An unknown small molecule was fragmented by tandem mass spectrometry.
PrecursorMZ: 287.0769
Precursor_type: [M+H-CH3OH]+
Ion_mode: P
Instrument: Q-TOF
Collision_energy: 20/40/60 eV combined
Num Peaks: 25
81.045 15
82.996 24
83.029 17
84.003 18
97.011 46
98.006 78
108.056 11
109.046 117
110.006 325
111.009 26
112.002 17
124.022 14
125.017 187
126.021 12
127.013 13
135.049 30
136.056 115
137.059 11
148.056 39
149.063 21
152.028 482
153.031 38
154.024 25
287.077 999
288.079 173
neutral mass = 318.0951
precursor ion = C14H12FN4S+
fragments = 152.028 C6H6N3S+; 148.056 C9H7FN+; 136.056 C8H7FN+; 109.046 C7H6F+
diagnostic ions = 109.046 = fluorobenzyl
formula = C15H15FN4OS
rdbe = 10
groups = methoxy; aniline nitrogen; benzene ring; thiophene; aryl fluoride
smiles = COCc1cc(F)ccc1NCc1nc(-c2cccs2)n[nH]1
